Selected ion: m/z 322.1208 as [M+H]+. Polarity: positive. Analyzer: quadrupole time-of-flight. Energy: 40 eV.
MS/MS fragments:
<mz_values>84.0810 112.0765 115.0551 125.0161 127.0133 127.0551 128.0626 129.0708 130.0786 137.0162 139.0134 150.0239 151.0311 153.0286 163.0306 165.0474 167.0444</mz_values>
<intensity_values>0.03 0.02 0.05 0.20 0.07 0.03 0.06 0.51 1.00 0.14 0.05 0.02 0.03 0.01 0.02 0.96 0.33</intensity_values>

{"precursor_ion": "C17H21ClNO3+", "diagnostic_ions": "125.0161 = chlorobenzyl; 84.0810 = tetrahydropyridinium (piperidine type)", "formula": "C17H20ClNO3", "groups": "carboxylic acid; amide; benzene ring; piperidine; aryl chloride", "smiles": "O=C(O)C1CCCN(C(=O)C2(c3ccccc3Cl)CCC2)C1"}
